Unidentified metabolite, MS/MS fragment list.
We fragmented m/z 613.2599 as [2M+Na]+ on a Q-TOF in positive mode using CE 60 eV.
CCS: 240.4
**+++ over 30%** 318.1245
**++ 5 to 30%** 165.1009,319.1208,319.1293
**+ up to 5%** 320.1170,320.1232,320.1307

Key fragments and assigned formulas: 318.1245 C14H21N3NaO2S+; 165.1009 C7H14N2NaO+
m/z 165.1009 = C7H14N2NaO+
Chemical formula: C14H21N3O2S
Unsaturation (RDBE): 6
Substructures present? amide, urea, piperidine, thiophene
Elucidated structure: CC(=O)NC1CCCN(C(=O)NCCc2ccsc2)C1
